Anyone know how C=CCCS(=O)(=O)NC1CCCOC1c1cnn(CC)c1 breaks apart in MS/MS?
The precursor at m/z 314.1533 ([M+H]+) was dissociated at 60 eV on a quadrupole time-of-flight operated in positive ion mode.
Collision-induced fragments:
70.066 [18] [C4H8N+]; 80.050 [44] [C5H6N+]; 81.034 [15] [C5H5O+]; 81.045 [100] [C4H5N2+]; 95.061 [35] [C5H7N2+]; 97.040 [36] [C4H5N2O+]; 97.077 [26] [C5H9N2+]; 98.060 [52] [C5H8NO+]; 105.044 [25] [C6H5N2+]; 107.061 [18] [C6H7N2+]; 109.077 [94] [C6H9N2+]; 123.092 [53] [C7H11N2+]; 125.072 [46] [C6H9N2O+]; 133.076 [20] [C8H9N2+]; 150.103 [31] [C8H12N3+]
